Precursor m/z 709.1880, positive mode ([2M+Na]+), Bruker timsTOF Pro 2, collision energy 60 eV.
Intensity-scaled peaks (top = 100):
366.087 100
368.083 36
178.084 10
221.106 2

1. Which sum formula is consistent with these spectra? C16H19ClFNO4
2. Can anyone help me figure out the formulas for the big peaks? 178.084 C8H13NNaO2+
3. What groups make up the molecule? ester, amide, benzene ring, piperidine, aryl fluoride, aryl chloride
4. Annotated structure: CCOC(=O)C1CCN(C(=O)COc2ccc(F)cc2Cl)CC1
